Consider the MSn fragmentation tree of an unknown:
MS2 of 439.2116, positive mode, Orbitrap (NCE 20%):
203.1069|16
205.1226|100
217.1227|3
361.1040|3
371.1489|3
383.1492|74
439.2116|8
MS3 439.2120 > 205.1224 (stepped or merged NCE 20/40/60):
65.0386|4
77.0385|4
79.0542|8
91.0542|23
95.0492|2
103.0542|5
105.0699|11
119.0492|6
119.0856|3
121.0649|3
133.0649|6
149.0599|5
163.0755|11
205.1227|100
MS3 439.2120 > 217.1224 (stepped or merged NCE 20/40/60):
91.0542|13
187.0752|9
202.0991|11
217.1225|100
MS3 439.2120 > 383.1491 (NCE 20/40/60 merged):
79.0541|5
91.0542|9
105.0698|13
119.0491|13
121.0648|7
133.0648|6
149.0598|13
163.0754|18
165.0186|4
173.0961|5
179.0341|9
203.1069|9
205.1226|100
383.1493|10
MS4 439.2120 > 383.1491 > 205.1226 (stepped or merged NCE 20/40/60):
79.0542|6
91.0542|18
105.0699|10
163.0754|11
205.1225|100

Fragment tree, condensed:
C26H31O6+ -(C13H14O4)-> C13H17O2+
C26H31O6+ -(C12H14O4)-> C14H17O2+
C26H31O6+ -(C4H8)-> C22H23O6+ -(C9H6O4)-> C13H17O2+
Ion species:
[M+H]+
Formula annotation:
C26H30O6
Into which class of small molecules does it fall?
Phenylpropanoids and polyketides > Isoflavonoids > O-methylated isoflavonoids
To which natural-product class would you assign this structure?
Shikimates and Phenylpropanoids / Isoflavonoids / Isoflavanones
Inferred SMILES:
C=CC(C)(C)c1cc(C2COc3cc(O)c(CC=C(C)C)c(O)c3C2=O)c(OC)cc1O
Compound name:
Tomentosanol A
Organism(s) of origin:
Sophora tonkinensis, Sophora tomentosa
